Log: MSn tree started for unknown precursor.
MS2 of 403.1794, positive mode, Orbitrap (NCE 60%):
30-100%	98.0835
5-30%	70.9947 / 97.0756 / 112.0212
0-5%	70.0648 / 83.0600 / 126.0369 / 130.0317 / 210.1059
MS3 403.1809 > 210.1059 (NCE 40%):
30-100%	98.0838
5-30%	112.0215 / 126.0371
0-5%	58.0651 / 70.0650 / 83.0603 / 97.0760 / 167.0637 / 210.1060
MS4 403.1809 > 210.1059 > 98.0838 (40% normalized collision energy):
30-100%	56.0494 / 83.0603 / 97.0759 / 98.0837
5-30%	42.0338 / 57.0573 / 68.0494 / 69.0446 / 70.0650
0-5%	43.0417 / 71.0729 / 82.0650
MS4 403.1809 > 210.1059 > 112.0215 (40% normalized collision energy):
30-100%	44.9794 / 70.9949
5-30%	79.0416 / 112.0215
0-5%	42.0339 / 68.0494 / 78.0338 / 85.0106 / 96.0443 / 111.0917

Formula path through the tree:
C20H27N4O3S+ -(C10H11NO3)-> C10H16N3S+ -(C5H6NS)-> C5H10N2+
C20H27N4O3S+ -(C10H11NO3)-> C10H16N3S+ -(C5H10N2)-> C5H6NS+
adduct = [M+H]+
formula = C20H26N4O3S
smiles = C(=O)(OCC)c1ccccc1NC(=O)CN1CCN(Cc2csc(C)n2)CC1
